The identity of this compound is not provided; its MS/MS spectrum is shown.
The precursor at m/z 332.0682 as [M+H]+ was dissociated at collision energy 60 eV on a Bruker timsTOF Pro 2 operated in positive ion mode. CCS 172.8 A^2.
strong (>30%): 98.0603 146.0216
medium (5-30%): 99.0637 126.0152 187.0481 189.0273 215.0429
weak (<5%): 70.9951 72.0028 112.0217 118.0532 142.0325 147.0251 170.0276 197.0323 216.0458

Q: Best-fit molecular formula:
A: C13H12F3N3O2S
Q: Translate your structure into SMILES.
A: COCc1nc(C)c(C(=O)Nc2cc(C(F)(F)F)ccn2)s1
Q: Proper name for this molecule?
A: 2-(methoxymethyl)-4-methyl-N-[4-(trifluoromethyl)pyridin-2-yl]-1,3-thiazole-5-carboxamide
